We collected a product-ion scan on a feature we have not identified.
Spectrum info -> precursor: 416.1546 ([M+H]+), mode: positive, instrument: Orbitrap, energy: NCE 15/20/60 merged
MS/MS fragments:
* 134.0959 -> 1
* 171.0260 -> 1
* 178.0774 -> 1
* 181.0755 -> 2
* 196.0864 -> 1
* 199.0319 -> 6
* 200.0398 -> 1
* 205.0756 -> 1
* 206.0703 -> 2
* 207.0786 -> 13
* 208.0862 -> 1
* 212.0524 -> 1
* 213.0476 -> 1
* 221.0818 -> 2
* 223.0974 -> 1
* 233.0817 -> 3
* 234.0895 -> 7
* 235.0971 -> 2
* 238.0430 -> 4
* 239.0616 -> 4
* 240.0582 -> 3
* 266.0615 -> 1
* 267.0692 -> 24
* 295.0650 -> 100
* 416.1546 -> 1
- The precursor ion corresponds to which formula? C23H22N5OS+
- Suggest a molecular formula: C23H21N5OS
- double_bond_equivalents: 16
- Structure, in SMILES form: Cc1ccc(NC(=O)CSc2ccc(-c3ccc(-n4cccn4)cc3)nn2)c(C)c1
